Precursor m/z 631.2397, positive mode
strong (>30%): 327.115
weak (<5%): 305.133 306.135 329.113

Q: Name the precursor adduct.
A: [2M+Na]+
Q: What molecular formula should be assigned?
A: C16H20N2O2S
Q: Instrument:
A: Bruker timsTOF Pro 2
Q: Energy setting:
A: 20 eV
Q: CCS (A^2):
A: 246.7
